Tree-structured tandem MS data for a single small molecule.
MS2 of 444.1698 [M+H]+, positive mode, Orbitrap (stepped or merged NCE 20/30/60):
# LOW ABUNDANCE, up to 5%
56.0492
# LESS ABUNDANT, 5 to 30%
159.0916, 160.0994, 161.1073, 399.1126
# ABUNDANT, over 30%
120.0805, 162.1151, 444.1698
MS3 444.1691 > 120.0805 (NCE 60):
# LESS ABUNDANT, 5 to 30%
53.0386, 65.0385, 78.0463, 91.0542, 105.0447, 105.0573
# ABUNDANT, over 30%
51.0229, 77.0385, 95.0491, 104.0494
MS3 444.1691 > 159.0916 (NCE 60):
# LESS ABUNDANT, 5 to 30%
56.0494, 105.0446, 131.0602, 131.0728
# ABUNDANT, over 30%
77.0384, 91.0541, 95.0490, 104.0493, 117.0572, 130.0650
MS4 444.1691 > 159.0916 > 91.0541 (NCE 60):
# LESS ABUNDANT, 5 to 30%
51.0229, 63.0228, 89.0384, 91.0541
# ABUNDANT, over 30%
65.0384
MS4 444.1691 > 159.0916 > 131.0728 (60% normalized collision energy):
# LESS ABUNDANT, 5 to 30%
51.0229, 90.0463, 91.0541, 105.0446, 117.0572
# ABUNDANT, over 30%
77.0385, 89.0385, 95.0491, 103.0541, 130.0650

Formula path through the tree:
C21H26N5O4S+ -(C13H16N4O4S)-> C8H10N+
C21H26N5O4S+ -(C11H15N3O4S)-> C10H11N2+ -(C3H4N2)-> C7H7+
C21H26N5O4S+ -(C11H15N3O4S)-> C10H11N2+ -(CH2N)-> C9H9N+
Give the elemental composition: C21H25N5O4S
Identify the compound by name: N,N-DIMETHYL-5-{5-METHYL-4-[(4-PHENYLPIPERAZIN-1-YL)SULFONYL]FURAN-2-YL}-1H-PYRAZOLE-4-CARBOXAMIDE
Resolved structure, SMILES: Cc1oc(-c2[nH]ncc2C(=O)N(C)C)cc1S(=O)(=O)N1CCN(c2ccccc2)CC1
